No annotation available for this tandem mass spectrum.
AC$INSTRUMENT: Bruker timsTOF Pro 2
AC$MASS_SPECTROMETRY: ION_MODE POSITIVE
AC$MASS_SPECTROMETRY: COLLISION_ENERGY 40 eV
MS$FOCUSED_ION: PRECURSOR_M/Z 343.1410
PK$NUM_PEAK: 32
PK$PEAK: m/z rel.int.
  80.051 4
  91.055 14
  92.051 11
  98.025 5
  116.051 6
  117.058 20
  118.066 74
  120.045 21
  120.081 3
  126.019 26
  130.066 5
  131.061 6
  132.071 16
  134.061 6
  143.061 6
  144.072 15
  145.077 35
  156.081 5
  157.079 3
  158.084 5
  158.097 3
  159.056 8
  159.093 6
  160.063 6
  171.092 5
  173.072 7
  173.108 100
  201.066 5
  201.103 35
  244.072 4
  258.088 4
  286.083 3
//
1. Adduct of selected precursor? [M+H]+
2. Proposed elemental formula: C17H18N4O4
3. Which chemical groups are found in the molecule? amide; lactam; methoxy; pyridine
4. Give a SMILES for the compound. COc1cc(C(=O)NC2CC(=O)N(C3CC3)C2c2cccnc2)on1
